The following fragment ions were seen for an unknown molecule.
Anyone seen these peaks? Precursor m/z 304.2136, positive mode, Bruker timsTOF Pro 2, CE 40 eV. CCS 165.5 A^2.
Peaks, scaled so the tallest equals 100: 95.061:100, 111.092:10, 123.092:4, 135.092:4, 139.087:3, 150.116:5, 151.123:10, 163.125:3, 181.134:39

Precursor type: [M+H]+. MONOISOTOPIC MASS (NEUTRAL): 303.2059. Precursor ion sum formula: C16H26N5O+. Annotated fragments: 181.134 C10H17N2O+; 151.123 C9H15N2+; 150.116 C9H14N2+; 111.092 C6H11N2+; 95.061 C5H7N2+. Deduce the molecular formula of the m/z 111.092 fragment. C6H11N2+. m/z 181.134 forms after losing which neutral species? C6H9N3. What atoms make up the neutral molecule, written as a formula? C16H25N5O. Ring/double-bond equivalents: 7. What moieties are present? secondary amine, pyrazole. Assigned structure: Cc1nn(C)c(C)c1C1OCCC1CNCc1cnn(C)c1.
